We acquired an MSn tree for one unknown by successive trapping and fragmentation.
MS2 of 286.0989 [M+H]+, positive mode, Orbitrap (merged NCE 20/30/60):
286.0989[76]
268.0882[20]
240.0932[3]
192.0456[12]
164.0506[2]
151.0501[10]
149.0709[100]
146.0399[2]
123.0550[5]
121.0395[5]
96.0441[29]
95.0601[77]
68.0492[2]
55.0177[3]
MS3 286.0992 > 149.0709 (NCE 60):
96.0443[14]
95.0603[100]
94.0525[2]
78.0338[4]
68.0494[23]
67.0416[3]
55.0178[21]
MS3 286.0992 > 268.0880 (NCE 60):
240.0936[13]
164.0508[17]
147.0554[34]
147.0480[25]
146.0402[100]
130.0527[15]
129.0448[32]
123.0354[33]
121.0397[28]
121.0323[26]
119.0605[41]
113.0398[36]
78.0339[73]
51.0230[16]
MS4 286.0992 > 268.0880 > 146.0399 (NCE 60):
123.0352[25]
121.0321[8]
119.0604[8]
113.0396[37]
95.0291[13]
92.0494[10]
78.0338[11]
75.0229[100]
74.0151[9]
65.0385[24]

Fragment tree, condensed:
C15H13FN3O2+ -(C7H4FNO)-> C8H9N2O+
C15H13FN3O2+ -(H2O)-> C15H11FN3O+ -(C6H6N2O)-> C9H5FN+
{"formula": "C15H12FN3O2", "smiles": "O=C(Nc1cccnc1)C1CC(c2ccc(F)cc2)=NO1"}
